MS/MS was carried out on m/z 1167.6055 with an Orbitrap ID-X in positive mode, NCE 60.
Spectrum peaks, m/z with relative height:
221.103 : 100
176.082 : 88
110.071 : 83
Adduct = [M+H]+
Formula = C56H78N16O12
Diagnostic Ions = 110.071 = histidine immonium
Smiles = CC(C)CC(NC(=O)C(C)NC(=O)C(Cc1ccc(O)cc1)NC(=O)C(CO)NC(=O)C(Cc1c[nH]c2ccccc12)NC(=O)C(Cc1cnc[nH]1)NC(=O)C1CCC(=O)N1)C(=O)NC(CCCN=C(N)N)C(=O)N1CCCC1C(=O)NCC
Name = Alarelin
